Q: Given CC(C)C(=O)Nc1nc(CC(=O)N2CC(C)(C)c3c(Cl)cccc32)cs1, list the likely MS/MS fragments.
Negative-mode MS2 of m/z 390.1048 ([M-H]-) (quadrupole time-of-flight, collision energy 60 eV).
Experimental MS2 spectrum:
abundant, above 30% of base peak: 111.0566 | less abundant, 5-30%: 137.9898 138.9975 [C5H3N2OS-] | low abundance, below 5%: 111.0029 [C4H3N2S-] 139.9815 180.0582 [C10H11ClN-] 209.0390 [C9H9N2O2S-]
